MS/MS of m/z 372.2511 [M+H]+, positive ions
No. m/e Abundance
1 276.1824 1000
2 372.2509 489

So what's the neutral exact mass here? 371.2434. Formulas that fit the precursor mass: C19H29N7O (+1.3 ppm), C11H33N9O3S (+3.0 ppm), C12H34N7O4P (+7.6 ppm); 27 CHNOPSFCl formulas within 10 ppm. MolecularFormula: C19H29N7O. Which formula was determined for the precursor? C19H30N7O+. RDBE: 9. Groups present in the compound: lactam, piperidine, pyrazole. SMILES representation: Cc1cc(C)n(Cc2nnc(N3CCC(N4CCCCC4=O)CC3)n2C)n1. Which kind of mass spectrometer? Bruker timsTOF Pro 2. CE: 20 eV. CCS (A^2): 193.9.
